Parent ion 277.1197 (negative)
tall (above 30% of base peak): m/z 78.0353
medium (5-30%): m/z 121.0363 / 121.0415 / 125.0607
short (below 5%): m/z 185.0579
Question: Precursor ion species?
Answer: [M-H]-
Question: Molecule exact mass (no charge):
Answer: 278.1267
Question: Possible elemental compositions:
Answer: C14H18N2O4 (+1.1 ppm), C12H20F2N2OS (+1.9 ppm), C12H23O5P (-4.8 ppm), C14H21ClF2O (+7.5 ppm), C13H21F2O2P (+8.1 ppm); 19 CHNOPSFCl formulas within 10 ppm
Question: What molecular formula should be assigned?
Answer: C14H18N2O4
Question: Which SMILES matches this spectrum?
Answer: O=C(NCC(C(=O)O)C1CCOCC1)c1ccncc1
Question: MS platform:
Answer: Bruker timsTOF Pro 2
Question: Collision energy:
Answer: 60 eV
Question: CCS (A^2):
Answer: 166.8
